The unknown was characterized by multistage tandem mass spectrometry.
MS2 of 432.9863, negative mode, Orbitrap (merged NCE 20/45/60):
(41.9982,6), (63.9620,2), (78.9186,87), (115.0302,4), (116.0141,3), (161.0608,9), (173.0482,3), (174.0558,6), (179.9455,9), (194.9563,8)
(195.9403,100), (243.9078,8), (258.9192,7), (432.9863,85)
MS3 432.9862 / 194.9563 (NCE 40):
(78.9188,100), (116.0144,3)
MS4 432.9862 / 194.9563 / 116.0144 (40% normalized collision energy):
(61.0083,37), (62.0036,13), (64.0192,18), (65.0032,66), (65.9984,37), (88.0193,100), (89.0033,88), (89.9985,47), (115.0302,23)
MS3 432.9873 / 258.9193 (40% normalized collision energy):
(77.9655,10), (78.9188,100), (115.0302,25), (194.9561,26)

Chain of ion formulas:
C18H14BrN2O4S-, minus C11H10O2 gives C7H4BrN2O2S-
State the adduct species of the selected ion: [M-H]-. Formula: C18H15BrN2O4S. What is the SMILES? COc1cccc(C2(C(=O)NS(=O)(=O)c3cc(Br)cc(C#N)c3)CC2)c1.
